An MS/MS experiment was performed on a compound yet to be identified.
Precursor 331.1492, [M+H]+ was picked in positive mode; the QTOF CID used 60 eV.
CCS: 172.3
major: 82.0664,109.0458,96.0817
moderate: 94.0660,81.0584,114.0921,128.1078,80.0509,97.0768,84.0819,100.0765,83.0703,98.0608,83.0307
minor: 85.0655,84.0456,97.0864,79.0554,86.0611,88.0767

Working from [M+H]+: M = 331.1492 - 1.0073 = 330.1419 Da.
formula_candidates=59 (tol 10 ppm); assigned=C15H23FN2O3S; error=+1.8 ppm; rdbe=5
Fragment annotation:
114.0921 C6H12NO+, loss of C9H12FNO2S
109.0458 C7H6F+, loss of C8H18N2O3S; fluorobenzyl
96.0817 C6H10N+, loss of C9H14FNO3S
82.0664 C5H8N+, loss of C10H16FNO3S
81.0584 C5H7N+, loss of C10H17FNO3S
Annotation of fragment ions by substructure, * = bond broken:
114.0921 *C1CC(OC)CN1C
109.0458 *c1cc(C)cc(F)c1
96.0817 *CC1CC(*)CN1C
82.0664 *C1CC(*)N(C)C1
Structure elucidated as COC1CC(CN(C)S(=O)(=O)c2cc(C)cc(F)c2)N(C)C1; its formula is C15H23FN2O3S.
